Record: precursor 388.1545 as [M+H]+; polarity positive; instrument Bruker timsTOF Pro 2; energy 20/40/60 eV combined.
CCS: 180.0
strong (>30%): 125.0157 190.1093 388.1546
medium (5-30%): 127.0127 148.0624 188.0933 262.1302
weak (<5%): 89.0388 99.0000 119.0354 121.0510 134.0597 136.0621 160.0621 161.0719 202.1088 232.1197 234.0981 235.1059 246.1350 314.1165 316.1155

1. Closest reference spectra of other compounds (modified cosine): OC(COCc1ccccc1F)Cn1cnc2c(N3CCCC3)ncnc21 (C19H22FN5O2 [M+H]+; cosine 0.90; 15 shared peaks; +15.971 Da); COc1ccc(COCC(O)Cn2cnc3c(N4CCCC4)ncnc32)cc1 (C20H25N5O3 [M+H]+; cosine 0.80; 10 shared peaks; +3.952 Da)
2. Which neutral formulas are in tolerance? C16H22F5NO4 (+0.8 ppm), C15H30ClNO6S (-2.6 ppm), C19H22ClN5O2 (+2.6 ppm), C16H25F4NO3S (-4.9 ppm), C17H26FN3O2S2 (+5.6 ppm); 98 CHNOPSFCl formulas within 10 ppm
3. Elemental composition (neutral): C19H22ClN5O2
4. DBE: 11
5. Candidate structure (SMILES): O(Cc1ccccc1Cl)CC(O)Cn1cnc2c(N3CCCC3)ncnc21
